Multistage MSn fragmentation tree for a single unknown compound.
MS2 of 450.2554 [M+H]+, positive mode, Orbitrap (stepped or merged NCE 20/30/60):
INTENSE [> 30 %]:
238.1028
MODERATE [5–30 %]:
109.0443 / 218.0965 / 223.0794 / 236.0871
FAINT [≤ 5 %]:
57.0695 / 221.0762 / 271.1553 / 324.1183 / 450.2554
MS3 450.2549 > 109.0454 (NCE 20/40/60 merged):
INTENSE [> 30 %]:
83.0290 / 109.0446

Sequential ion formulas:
C27H33FN3O2+ -(C20H27N3O2)-> C7H6F+
Formula	C27H32FN3O2
Smiles	c1(F)ccc(Cn2c(CN3CCC(C(=O)NCC4CCCO4)CC3)cc3ccccc32)cc1
Name	1-({1-[(4-FLUOROPHENYL)METHYL]-1H-INDOL-2-YL}METHYL)-N-[(OXOLAN-2-YL)METHYL]PIPERIDINE-4-CARBOXAMIDE
